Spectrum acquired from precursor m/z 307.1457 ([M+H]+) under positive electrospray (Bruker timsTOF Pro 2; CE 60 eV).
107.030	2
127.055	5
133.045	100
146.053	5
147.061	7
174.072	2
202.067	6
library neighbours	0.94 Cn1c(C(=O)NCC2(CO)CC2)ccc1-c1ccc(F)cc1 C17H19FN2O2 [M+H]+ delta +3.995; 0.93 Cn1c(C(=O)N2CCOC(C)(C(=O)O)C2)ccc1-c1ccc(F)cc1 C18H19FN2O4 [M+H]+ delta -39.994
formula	C16H19FN2O3
precursor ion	C16H20FN2O3+
fragments	202.067 C12H9FNO+
rdbe	8
smiles	c1cc(-c2ccc(C(=O)NC(C)(CO)CO)n2C)ccc1F
